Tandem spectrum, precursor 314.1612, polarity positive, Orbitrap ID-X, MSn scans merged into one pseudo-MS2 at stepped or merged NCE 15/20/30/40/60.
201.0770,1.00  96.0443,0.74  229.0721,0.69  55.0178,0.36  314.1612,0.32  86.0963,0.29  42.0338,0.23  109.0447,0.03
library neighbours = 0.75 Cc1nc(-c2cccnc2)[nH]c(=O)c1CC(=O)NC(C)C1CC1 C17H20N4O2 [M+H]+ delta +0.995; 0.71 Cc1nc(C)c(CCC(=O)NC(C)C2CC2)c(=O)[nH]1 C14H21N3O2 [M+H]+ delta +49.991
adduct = [M+H]+
formula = C16H19N5O2
smiles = Cc1nc(-c2ncccn2)[nH]c(=O)c1CC(=O)N1CCC(C)C1
